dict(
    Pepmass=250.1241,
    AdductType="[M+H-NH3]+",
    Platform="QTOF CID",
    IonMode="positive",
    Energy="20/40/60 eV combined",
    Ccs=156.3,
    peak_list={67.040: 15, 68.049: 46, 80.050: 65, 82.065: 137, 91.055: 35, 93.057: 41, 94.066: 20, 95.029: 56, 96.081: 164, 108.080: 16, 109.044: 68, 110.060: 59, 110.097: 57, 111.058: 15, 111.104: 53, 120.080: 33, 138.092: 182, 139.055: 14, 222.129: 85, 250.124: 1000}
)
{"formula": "C14H19FN2O2", "smiles": "C1CC(C(N)=O)CCN1CCOc1ccc(F)cc1", "name": "1-[2-(4-fluorophenoxy)ethyl]piperidine-4-carboxamide"}
